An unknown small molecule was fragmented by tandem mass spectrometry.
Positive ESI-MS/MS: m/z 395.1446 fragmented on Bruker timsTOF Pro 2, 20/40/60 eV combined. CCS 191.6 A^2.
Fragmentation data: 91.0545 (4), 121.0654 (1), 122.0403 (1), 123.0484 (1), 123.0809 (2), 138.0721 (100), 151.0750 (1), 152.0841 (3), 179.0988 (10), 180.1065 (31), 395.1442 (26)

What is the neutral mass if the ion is [M+H]+? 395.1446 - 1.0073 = 394.1373 Da.
There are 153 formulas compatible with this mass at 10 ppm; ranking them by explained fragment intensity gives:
C20H19FN6S -0.7 ppm, 100%
C14H18F4N6O3 -0.8 ppm, 100%
C20H27O4PS +1.4 ppm, 100%
C17H17F3N6O2 +2.1 ppm, 100%
C19H23FN2O4S +2.7 ppm, 100%
Explained-intensity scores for C19H23FN2O4S and C20H19FN6S are indistinguishable; the molecular formula is C19H23FN2O4S (+2.7 ppm, RDBE 9).
Going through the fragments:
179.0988 C10H12FN2+, loss of C9H12O4S
138.0721 C8H9FN+, loss of C11H15NO4S
91.0545 C7H7+, loss of C12H17FN2O4S
Putative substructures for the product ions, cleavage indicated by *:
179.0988 *N1CCN(c2ccc(F)cc2)CC1
The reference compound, c1cc(F)ccc1N1CCN(S(=O)(=O)c2cc(OC)c(C)cc2OC)CC1, has the formula C19H23FN2O4S.
